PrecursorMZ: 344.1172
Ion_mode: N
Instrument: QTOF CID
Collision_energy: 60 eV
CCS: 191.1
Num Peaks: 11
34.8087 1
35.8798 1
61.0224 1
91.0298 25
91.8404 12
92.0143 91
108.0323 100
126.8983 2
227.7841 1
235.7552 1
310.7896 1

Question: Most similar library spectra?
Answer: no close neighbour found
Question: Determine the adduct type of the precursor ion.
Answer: [M-H]-
Question: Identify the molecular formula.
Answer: C18H20ClN3O2
Question: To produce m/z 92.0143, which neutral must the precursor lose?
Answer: C13H17ClN2O
Question: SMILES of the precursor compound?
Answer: CC1(Cc2cccc(Cl)c2)CCCN1C(=O)c1ccc(C(N)=O)[nH]1
